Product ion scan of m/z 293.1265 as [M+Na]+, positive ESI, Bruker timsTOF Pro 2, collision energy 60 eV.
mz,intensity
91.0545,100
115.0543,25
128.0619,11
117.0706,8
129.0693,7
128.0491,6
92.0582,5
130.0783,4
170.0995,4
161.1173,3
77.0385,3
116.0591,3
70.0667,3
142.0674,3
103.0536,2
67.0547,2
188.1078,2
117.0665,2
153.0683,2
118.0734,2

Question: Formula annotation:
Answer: C16H18N2O2
Question: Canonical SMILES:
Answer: Cc1cc(C(=O)N2CCCC2Cc2ccccc2)no1
Question: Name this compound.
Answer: 3-(2-benzylpyrrolidine-1-carbonyl)-5-methyl-1,2-oxazole
